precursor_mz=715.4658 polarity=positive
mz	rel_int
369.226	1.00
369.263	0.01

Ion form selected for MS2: [2M+Na]+. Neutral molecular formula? C19H30N4O2. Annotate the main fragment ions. 369.226 C19H30N4NaO2+. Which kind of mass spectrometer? Bruker timsTOF Pro 2. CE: 20 eV. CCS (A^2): 260.4.
